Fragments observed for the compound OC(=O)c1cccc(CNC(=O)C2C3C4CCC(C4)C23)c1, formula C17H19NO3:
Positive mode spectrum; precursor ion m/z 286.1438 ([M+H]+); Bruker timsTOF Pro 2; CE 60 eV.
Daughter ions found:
strong (>30%): 135.045 [C8H7O2+] 77.039 [C6H5+] 79.054 [C6H7+] 107.050 [C7H7O+]
medium (5-30%): 91.055 [C7H7+] 89.039 [C7H5+] 117.035 [C8H5O+]
weak (<5%): 103.052 81.071 [C6H9+] 90.047 [C7H6+] 105.032
